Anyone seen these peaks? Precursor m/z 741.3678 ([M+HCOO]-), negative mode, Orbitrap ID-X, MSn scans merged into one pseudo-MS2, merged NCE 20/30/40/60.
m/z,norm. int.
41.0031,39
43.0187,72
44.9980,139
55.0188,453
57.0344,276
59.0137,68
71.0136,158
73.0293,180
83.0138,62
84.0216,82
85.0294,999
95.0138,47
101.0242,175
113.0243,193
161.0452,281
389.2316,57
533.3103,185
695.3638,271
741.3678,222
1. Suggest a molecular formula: C36H56O13
2. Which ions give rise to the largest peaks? 695.3638 C36H55O13-, 161.0452 C6H9O5-, 85.0294 C4H5O2-, 57.0344 C3H5O-, 55.0188 C3H3O-
3. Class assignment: Steroids and steroid derivatives / Steroid lactones
4. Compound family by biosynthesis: Terpenoids > Steroids
5. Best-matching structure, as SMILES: COC1CC(OC2CCC3(C)C4CCC5(C)C(C6=CC(=O)OC6)CCC5(O)C4CCC3(O)C2)OC(C)C1OC1OC(CO)C(O)C(O)C1O
6. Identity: Periplocin
7. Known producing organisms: Periploca sepium, Periploca graeca, Periploca forrestii
